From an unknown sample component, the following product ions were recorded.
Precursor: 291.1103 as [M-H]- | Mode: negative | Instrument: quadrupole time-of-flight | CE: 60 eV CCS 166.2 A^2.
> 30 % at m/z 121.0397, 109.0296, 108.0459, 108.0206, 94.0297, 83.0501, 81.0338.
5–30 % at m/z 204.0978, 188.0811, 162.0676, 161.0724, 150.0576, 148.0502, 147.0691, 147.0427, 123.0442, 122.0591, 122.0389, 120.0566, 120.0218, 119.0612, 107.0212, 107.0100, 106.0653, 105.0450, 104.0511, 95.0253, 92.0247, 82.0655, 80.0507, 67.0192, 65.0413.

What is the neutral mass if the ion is [M-H]-? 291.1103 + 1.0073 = 292.1176 Da.
25 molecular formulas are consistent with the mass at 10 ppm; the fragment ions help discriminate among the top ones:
C13H16N4O4 +1.4 ppm, 90%
C10H17FN4O5 -2.5 ppm, 89%
C11H13FN8O -7.0 ppm, 84%
best_formula=C13H16N4O4 ppm_error=+1.4 rdbe=8
Product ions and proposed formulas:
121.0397 C6H5N2O-, loss of C7H10N2O3
108.0459 C6H6NO-, loss of C7H9N3O3
108.0206 C4H2N3O-, loss of C9H13NO3
106.0653 C7H8N-, loss of C6H7N3O4
95.0253 C4H3N2O-, loss of C9H12N2O3
94.0297 C5H4NO-, loss of C8H11N3O3
81.0338 C5H5O-, loss of C8H10N4O3
80.0507 C5H6N-, loss of C8H9N3O4
67.0192 C4H3O-, loss of C9H12N4O3
Rough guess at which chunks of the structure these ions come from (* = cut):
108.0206 *C(=O)Nc1cnn(*)c1
94.0297 *c1c(C)noc1C
Identified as Cc1noc(C)c1C(C)C(=O)Nc1cnn(CC(=O)O)c1 (molecular formula C13H16N4O4).
